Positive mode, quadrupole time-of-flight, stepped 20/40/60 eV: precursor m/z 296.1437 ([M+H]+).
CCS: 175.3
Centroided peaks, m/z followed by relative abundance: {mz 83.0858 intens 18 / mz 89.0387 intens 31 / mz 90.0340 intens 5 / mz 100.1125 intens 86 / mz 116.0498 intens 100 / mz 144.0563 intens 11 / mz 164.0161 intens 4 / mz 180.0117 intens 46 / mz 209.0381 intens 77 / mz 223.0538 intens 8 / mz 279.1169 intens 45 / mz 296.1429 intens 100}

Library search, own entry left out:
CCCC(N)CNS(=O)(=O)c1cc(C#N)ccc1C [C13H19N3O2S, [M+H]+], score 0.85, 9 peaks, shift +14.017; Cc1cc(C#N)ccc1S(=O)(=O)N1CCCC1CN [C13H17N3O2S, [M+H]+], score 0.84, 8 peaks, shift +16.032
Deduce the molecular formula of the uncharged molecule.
C14H21N3O2S
Structural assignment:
CCCCC(CN)NS(=O)(=O)c1ccc(C#N)cc1C
